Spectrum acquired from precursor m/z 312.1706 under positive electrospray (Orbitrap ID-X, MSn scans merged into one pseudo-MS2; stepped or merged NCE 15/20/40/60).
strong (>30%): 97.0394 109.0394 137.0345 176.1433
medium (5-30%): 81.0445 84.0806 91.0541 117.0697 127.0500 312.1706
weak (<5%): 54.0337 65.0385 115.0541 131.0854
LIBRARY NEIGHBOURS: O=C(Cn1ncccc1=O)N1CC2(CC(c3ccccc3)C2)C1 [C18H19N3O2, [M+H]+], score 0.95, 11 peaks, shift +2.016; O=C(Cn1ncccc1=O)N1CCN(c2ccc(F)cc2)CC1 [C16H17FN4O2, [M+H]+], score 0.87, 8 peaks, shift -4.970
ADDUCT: [M+H]+
FORMULA: C18H21N3O2
PRECURSOR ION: C18H22N3O2+
SMILES: O=C(Cn1ncccc1=O)N1CCC(Cc2ccccc2)CC1
